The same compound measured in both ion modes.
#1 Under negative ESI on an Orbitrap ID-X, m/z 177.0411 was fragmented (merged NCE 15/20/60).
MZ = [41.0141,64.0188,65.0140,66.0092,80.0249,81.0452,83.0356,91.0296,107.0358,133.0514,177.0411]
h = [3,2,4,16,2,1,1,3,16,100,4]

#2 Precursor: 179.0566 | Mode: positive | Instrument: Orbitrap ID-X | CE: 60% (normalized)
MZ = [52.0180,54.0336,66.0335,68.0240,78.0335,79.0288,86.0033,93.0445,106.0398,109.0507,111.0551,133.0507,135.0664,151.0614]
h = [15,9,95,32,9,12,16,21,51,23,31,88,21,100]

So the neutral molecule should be 178.0484 from 177.0411 as [M-H]-, 178.0493 from 179.0566 as [M+H]+.
{"formula": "C7H6N4O2", "fragments": "from the [M+H]+ precursor, 151.0614 C6H7N4O+; 135.0664 C6H7N4+; 133.0507 C6H5N4+", "smiles": "Cc1nc2ncnn2cc1C(=O)O"}
